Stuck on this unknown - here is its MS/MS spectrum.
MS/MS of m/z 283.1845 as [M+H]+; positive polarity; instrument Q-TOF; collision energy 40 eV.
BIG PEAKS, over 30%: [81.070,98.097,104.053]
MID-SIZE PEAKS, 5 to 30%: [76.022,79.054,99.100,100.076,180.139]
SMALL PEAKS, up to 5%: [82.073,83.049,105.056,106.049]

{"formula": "C15H26N2OS", "smiles": "C=CCCC(=O)NCC1(N2CCSCC2)CCCC1", "name": "N-{[1-(thiomorpholin-4-yl)cyclopentyl]methyl}pent-4-enamide"}
